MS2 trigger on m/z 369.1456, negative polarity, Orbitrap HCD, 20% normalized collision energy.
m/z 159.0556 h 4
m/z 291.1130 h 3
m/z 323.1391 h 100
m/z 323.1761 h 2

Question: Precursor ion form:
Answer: [M+HCOO]-
Question: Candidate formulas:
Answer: C19H20N2O3 (0.0 ppm), C10H22FN6O3P (-0.3 ppm), C7H20F4N8S (+1.9 ppm), C12H26ClN4O2P (-2.4 ppm); 21 CHNOPSFCl formulas within 5 ppm
Question: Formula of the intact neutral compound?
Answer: C19H20N2O3
Question: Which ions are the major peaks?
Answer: 323.1391 C19H19N2O3-; 291.1130 C18H15N2O2-; 159.0556 C9H7N2O-
Question: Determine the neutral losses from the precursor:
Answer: CH2O2 (formic acid from the adduct) to 323.1391
Question: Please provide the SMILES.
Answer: COc1cccc(C(CNC(=O)c2cc3ccccc3[nH]2)OC)c1
